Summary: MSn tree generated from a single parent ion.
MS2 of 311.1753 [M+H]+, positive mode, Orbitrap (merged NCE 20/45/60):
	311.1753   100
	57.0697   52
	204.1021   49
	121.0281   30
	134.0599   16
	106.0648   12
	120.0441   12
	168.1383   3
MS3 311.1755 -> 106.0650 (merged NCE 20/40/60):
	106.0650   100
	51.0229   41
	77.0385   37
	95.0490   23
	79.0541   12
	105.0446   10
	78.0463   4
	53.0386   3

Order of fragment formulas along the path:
C19H23N2O2+ -(C12H15NO2)-> C7H8N+
- Formula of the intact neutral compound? C19H22N2O2
- Any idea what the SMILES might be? CN(C(=O)c1ccc(NC(=O)C(C)(C)C)cc1)c1ccccc1
